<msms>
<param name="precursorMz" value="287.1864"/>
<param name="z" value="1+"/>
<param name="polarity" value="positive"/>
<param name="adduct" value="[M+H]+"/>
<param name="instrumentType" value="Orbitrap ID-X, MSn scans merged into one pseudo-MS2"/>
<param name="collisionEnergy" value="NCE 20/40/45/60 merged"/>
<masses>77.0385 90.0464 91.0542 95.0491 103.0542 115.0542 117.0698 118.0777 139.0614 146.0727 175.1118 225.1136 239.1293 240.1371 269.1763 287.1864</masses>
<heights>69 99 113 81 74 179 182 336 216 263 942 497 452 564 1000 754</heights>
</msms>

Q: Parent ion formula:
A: C16H23N4O+
Q: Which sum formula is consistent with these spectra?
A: C16H22N4O
Q: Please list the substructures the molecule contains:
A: amide, benzene ring
Q: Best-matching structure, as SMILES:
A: CCC(C)(C)c1ccc(C(=O)Nc2nc(C)n(C)n2)cc1
